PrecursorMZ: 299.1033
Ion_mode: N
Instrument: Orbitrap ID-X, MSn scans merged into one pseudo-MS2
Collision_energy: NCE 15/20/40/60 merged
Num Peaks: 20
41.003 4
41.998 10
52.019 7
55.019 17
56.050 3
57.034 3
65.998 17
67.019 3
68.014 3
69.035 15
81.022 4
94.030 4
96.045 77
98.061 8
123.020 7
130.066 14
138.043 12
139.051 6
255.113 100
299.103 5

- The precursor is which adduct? [M-H]-
- Which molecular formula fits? C16H16N2O4
- In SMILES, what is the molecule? c1(C)onc(C)c1C(=O)NC1(C(=O)O)CCc2ccccc21
